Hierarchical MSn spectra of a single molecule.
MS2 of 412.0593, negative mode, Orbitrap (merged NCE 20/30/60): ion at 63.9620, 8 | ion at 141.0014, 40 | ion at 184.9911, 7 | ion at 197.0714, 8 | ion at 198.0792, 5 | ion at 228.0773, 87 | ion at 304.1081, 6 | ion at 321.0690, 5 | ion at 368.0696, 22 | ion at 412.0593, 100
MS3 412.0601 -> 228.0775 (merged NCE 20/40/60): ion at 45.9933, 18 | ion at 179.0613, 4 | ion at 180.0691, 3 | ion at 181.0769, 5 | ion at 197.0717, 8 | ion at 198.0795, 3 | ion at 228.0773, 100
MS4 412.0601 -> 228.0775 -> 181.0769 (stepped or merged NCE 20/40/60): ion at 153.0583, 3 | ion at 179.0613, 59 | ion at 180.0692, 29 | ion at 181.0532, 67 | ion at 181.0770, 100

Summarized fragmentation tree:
C19H14N3O6S- -(C7H4O4S)-> C12H10N3O2- -(HNO2)-> C12H9N2-
ADDUCT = [M-H]-
FORMULA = C19H15N3O6S
SMILES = Cc1cc([N+](=O)[O-])c(NS(=O)(=O)c2cccc(C(=O)O)c2)cc1-c1cccnc1
NAME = Alofanib
